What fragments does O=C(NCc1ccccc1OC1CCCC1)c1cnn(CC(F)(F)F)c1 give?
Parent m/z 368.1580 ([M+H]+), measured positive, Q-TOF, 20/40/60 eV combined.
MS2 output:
ProductMz RA annotation
107.0498 999
177.0277 594 C6H4F3N2O+
300.0955 241 C13H13F3N3O2+
194.0542 215 C6H7F3N3O+
175.1120 187 C12H15O+
77.0392 94
79.0548 65
206.0542 63 C7H7F3N3O+
CCS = 186.5
